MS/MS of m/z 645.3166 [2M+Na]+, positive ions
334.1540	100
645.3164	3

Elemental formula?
C18H21N3O2
Which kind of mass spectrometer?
Bruker timsTOF Pro 2
Collision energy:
20 eV
CCS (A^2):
254.4
